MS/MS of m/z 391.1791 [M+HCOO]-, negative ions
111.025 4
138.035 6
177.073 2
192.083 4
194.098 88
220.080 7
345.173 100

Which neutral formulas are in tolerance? C18H23FN4O2 (+1.1 ppm), C16H28FN2O3P (-3.6 ppm), C13H23F5N4O (+4.9 ppm), C10H28ClFN8S (-6.1 ppm), C12H28ClFN4O4 (+7.5 ppm); 42 CHNOPSFCl formulas within 10 ppm
Give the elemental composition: C18H23FN4O2
Can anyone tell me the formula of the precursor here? C19H24FN4O4-
Neutral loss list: CH2O2 (formic acid from the adduct) to 345.173
Rings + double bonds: 9
Compound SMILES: Cc1nn(C)c(C)c1NC(=O)NC1CC(C)(C)Oc2cc(F)ccc21
Proposed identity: 1-(7-fluoro-2,2-dimethyl-3,4-dihydro-2H-1-benzopyran-4-yl)-3-(1,3,5-trimethyl-1H-pyrazol-4-yl)urea
Instrument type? Bruker timsTOF Pro 2
CE: 20 eV
Collision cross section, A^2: 213.0
